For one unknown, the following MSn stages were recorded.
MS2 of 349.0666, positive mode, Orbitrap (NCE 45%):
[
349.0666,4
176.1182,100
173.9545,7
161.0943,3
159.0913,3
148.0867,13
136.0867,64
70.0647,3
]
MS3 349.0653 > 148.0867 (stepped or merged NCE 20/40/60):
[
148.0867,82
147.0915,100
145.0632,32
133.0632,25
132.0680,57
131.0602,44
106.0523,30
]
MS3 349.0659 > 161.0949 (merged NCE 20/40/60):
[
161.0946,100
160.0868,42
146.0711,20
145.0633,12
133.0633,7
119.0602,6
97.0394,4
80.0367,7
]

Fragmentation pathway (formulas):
C15H18BrN4O+ -(C7H8BrNO)-> C8H10N3+
C15H18BrN4O+ -(C6H7BrNO)-> C9H11N3+
adduct: [M+H]+
formula: C15H17BrN4O
smiles: O(c1ccncc1Br)C1CCN(c2ncc(CC)cn2)C1
